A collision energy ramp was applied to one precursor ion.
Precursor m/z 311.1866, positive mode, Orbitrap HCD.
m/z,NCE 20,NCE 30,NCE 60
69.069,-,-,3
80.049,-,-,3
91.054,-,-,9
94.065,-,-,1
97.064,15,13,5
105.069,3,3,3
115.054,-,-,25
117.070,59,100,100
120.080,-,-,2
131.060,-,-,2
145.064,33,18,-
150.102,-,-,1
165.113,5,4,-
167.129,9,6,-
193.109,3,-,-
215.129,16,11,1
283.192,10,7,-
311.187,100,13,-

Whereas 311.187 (C18H23N4O+) is the most intense fragment under gentle conditions, 117.070 (C9H9+) prevails under harsh ones.
{"adduct": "[M+H]+", "fragments": "283.192 C17H23N4+; 215.129 C12H15N4+; 145.064 C10H9O+; 117.070 C9H9+; 115.054 C9H7+; 97.064 C6H9O+", "formula": "C18H22N4O", "smiles": "c1ccccc1C1(C(=O)N2CCC(c3n[nH]c(C)n3)CC2)CC1"}
